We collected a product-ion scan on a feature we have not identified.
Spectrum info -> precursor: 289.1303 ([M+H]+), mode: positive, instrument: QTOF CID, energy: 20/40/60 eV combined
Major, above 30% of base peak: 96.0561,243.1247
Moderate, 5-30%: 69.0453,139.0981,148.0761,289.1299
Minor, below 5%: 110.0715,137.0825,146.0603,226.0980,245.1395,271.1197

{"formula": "C14H16N4O3", "smiles": "Cn1ncc(CN2CCOc3ccccc3C2C(=O)O)n1"}
